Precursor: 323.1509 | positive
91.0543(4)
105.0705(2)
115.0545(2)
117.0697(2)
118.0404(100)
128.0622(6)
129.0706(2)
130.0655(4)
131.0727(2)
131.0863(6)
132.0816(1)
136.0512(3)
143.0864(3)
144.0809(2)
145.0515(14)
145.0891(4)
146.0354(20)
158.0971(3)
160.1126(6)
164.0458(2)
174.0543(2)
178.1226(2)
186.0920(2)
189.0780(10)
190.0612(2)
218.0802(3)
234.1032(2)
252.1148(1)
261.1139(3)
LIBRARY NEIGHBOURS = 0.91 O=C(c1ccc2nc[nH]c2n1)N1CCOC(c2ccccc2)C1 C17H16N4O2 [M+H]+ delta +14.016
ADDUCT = [M+H]+
CANDIDATE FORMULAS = C18H18N4O2 (+2.0 ppm), C7H21ClF2N8O2 (-2.4 ppm), C17H22O6 (+6.2 ppm), C14H24ClFN2O3 (-7.2 ppm); 39 CHNOPSFCl formulas within 10 ppm
FORMULA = C18H18N4O2
PRECURSOR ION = C18H19N4O2+
FRAGMENTS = 189.0780 C9H9N4O+; 146.0354 C7H4N3O+; 145.0515 C7H5N4+; 128.0622 C10H8+; 118.0404 C6H4N3+
DIAGNOSTIC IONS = 91.0543 = benzyl/tropylium
SMILES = Cc1ccccc1C1CN(C(=O)c2ccc3nc[nH]c3n2)CCO1
INSTRUMENT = Bruker timsTOF Pro 2
COLLISION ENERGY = 40 eV
CCS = 179.5
